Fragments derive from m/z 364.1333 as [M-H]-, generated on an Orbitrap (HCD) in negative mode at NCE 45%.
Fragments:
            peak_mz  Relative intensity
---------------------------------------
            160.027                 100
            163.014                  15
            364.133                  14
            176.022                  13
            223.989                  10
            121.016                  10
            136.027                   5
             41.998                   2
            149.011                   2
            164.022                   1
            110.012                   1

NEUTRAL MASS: 365.1409
PRECURSOR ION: C17H22N3O4S-
FRAGMENTS: 223.989 C8H4N2O4S-, 160.027 C8H4N2O2-
DIAGNOSTIC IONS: 41.998 = cyanate
FORMULA: C17H23N3O4S
RDBE: 8
GROUPS: sulfonamide; benzene ring; pyrimidine
SMILES: CC(C1CCCCC1)N(C)S(=O)(=O)c1ccc2[nH]c(=O)[nH]c(=O)c2c1
